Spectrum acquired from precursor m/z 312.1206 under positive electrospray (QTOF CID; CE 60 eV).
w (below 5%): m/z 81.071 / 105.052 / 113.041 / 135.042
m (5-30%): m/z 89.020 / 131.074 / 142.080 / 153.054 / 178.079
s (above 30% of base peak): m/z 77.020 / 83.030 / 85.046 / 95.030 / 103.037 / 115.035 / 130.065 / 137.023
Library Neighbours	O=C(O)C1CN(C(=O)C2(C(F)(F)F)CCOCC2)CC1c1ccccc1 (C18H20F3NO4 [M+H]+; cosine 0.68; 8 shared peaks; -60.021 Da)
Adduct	[M+H-NH3]+
Candidate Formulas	C16H19F3N2O2 (0.0 ppm), C10H21FN4O7 (+1.4 ppm), C13H26ClFN2O2S (+3.4 ppm), C15H27Cl2FO2 (+8.1 ppm), C14H21FN4O2S (+9.0 ppm); 48 CHNOPSFCl formulas within 10 ppm
Formula	C16H19F3N2O2
Precursor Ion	C16H17F3NO2+
Fragments	137.023 C5H4F3O+; 130.065 C9H8N+; 115.035 C6H5F2+; 103.037 C5H5F2+; 77.020 C3H3F2+
Smiles	NC1c2ccccc2CC1NC(=O)C1(C(F)(F)F)CCOCC1
Name	N-[(1R,2R)-1-amino-2,3-dihydro-1H-inden-2-yl]-4-(trifluoromethyl)oxane-4-carboxamide
